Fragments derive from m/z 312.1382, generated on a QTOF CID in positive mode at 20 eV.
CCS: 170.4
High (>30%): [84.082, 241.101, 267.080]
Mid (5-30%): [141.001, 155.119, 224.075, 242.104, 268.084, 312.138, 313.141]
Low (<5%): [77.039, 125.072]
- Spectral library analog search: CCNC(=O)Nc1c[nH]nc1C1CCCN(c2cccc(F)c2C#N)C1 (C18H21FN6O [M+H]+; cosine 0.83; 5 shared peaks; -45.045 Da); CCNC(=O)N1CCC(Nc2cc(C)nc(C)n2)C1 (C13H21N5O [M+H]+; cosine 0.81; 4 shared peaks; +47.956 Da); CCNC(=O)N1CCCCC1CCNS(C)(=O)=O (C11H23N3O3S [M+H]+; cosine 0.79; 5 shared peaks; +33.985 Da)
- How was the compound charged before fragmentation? [M+H]+
- What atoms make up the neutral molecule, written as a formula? C14H21N3O3S
- Determine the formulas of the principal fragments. 267.080 C12H15N2O3S+; 241.101 C11H17N2O2S+; 224.075 C11H14NO2S+; 141.001 C6H5O2S+; 84.082 C5H10N+
- Diagnostic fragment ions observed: 84.082 = tetrahydropyridinium (piperidine type), 77.039 = phenyl
- Which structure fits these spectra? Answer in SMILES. C1CC(NS(=O)(=O)c2ccccc2)CN(C(=O)NCC)C1
